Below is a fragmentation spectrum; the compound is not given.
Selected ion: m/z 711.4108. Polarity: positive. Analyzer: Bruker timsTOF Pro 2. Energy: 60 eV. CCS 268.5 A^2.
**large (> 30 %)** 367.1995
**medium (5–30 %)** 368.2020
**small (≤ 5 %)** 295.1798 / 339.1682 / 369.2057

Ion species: [2M+Na]+. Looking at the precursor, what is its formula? C40H56N4NaO6+. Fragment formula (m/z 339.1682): C18H24N2NaO3+. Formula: C20H28N2O3. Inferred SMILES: CCOC(=O)N1CCCC(C(=O)NCC2(c3ccccc3)CCC2)C1.
